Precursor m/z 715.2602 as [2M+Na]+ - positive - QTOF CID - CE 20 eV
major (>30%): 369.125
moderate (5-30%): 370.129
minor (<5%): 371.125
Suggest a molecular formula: C18H22N2O3S.
